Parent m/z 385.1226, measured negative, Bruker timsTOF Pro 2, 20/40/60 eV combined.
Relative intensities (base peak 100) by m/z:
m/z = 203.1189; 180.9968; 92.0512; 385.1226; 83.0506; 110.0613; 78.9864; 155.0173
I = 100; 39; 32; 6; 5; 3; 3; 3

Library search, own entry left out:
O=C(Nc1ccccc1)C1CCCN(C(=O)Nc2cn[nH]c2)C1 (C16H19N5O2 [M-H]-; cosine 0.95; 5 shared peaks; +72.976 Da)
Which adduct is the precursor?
[M-H]-
Empirical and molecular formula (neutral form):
C20H22N2O4S
Formula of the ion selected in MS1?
C20H21N2O4S-
Main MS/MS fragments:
203.1189 C12H15N2O-; 180.9968 C8H5O3S-; 110.0613 C6H8NO-; 92.0512 C6H6N-; 83.0506 C5H7O-
Structure, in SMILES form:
CS(=O)(=O)c1ccccc1C(=O)N1CCCC(C(=O)Nc2ccccc2)C1
Compound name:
1-(2-methanesulfonylbenzoyl)-N-phenylpiperidine-3-carboxamide
